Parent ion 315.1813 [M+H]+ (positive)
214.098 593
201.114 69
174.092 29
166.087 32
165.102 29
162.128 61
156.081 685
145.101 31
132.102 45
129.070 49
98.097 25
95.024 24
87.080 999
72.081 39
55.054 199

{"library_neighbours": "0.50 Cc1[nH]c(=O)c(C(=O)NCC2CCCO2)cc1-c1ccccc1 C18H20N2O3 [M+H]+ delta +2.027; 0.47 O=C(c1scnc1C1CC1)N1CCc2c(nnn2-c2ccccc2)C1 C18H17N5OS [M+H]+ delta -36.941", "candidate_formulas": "C17H22N4O2 (-0.8 ppm), C12H23ClN8 (+1.9 ppm), C12H25F3N4S (-3.8 ppm); 16 CHNOPSFCl formulas within 5 ppm", "formula": "C17H22N4O2", "precursor_ion": "C17H23N4O2+", "smiles": "COCC(C)(C)C(=O)N1CCc2c(nnn2-c2ccccc2)C1", "instrument": "Orbitrap ID-X", "collision_energy": "30% (normalized)"}
